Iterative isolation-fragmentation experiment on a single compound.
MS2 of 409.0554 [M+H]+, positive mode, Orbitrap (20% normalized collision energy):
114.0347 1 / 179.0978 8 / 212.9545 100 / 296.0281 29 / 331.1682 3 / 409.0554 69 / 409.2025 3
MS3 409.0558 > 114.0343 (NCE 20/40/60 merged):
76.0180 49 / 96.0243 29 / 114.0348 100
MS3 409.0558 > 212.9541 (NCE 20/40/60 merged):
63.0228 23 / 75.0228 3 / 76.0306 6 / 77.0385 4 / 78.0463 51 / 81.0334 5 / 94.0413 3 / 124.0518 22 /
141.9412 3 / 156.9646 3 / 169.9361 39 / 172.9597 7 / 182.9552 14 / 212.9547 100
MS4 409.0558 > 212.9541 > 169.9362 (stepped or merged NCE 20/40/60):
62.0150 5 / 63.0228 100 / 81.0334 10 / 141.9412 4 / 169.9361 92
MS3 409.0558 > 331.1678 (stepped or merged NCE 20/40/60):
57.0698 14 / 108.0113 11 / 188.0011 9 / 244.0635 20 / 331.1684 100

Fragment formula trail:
C18H19BrFN2O3+ -(C10H15BrFNO3)-> C8H4N+
C18H19BrFN2O3+ -(C10H13FN2O)-> C8H6BrO2+ -(C2H3O)-> C6H3BrO+
1. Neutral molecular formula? C18H18BrFN2O3
2. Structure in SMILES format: COc1ccc(Br)c(C(=O)N2CCC(COc3ccc(F)cn3)C2)c1
